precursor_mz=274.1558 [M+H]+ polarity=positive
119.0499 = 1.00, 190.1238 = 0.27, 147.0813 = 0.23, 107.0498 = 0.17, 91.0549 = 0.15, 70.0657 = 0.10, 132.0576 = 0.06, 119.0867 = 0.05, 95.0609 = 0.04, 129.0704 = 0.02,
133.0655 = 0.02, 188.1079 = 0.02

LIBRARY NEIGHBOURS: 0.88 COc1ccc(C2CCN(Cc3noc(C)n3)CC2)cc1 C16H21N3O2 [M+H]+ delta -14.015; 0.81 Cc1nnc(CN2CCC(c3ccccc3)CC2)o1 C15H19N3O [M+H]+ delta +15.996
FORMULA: C15H19N3O2
FRAGMENTS: 190.1238 C12H16NO+; 147.0813 C10H11O+; 119.0499 C8H7O+
SMILES: Cc1nc(CN2CCC(c3ccc(O)cc3)CC2)no1
INSTRUMENT: Bruker timsTOF Pro 2
COLLISION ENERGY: 40 eV
CCS: 169.3
